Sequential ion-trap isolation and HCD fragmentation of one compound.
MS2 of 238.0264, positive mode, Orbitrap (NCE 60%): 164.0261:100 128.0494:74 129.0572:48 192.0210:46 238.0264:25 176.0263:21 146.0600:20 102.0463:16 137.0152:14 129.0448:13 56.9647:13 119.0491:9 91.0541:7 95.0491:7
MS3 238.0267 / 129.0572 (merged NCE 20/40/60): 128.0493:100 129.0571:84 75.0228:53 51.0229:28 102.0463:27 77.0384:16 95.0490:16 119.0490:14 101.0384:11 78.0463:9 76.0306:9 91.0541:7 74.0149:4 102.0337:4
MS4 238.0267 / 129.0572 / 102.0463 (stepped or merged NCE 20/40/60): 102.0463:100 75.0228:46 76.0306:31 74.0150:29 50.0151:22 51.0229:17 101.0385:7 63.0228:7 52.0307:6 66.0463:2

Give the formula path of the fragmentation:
C11H9ClNO3+, minus C2H2ClO3 gives C9H7N+, minus CHN gives C8H6+
1. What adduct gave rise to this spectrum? [M+H]+
2. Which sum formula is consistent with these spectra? C11H8ClNO3
3. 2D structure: Cn1cc(C(=O)O)c(=O)c2cc(Cl)ccc21
4. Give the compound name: 6-chloro-1-methyl-4-oxo-1,4-dihydroquinoline-3-carboxylic acid
